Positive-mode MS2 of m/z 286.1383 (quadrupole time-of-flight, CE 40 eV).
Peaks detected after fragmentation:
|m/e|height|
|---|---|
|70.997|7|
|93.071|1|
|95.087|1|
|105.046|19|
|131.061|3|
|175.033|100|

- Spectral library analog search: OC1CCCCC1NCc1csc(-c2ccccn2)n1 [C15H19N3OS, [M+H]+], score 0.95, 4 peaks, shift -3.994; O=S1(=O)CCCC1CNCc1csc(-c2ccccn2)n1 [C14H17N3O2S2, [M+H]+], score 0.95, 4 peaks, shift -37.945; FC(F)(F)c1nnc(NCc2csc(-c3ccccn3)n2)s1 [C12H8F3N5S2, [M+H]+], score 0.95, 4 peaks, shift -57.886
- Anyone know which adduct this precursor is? [M+H]+
- Possible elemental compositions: C15H24ClNS (-2.7 ppm), C16H19N3S (+3.7 ppm), C14H21FNO2P (+5.7 ppm); 21 CHNOPSFCl formulas within 10 ppm
- Chemical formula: C16H19N3S
- What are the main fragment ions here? 175.033 C9H7N2S+
- Best-matching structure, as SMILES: c1ccc(-c2nc(CNC3CC4(CCC4)C3)cs2)nc1
